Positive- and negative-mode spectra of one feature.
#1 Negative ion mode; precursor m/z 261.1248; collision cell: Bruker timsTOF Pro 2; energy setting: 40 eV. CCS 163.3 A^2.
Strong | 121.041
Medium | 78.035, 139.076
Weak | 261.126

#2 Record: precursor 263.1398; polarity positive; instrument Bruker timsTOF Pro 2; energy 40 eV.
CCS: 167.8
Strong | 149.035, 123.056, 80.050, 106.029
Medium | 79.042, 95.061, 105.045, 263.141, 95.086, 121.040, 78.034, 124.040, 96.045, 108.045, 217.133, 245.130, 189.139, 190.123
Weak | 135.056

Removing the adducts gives 262.1321 from 261.1248 as [M-H]-, 262.1325 from 263.1398 as [M+H]+.
{"formula": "C14H18N2O3", "fragments": "from the [M+H]+ precursor, 123.056 C6H7N2O+, 106.029 C6H4NO+, 95.061 C5H7N2+, 80.050 C5H6N+, 79.042 C5H5N+", "name": "2-(pyridine-4-amido)cycloheptane-1-carboxylic acid", "smiles": "c1cc(C(=O)NC2CCCCCC2C(=O)O)ccn1"}
